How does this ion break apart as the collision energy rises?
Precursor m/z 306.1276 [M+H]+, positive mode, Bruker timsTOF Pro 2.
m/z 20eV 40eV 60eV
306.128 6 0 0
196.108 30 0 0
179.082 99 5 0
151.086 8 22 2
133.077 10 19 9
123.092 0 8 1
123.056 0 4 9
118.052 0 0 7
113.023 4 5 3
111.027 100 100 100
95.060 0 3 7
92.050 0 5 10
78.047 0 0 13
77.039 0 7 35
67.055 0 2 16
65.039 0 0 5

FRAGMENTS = 196.108 C9H14N3O2+, 179.082 C9H11N2O2+, 151.086 C8H11N2O+, 133.077 C8H9N2+, 111.027 C6H7S+
FORMULA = C15H19N3O2S
SMILES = CC(NC(=O)c1cn(C)nc1C1CCOC1)c1cccs1
